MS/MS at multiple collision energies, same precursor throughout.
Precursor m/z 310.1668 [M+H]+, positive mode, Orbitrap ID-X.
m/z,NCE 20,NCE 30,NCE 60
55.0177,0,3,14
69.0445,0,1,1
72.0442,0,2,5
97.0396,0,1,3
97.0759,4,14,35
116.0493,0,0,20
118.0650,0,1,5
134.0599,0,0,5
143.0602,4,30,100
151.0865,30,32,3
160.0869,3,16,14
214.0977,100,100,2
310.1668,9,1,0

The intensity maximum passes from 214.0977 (C12H12N3O+) at low energy to 143.0602 (C9H7N2+) at high energy.
Identify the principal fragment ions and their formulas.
214.0977 C12H12N3O+; 160.0869 C9H10N3+; 151.0865 C8H11N2O+; 143.0602 C9H7N2+; 116.0493 C8H6N+; 97.0759 C5H9N2+; 55.0177 C3H3O+
Provide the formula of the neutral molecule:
C17H19N5O
Write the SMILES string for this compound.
Cc1cc(C)n(CCC(=O)NN=Cc2c[nH]c3ccccc23)n1
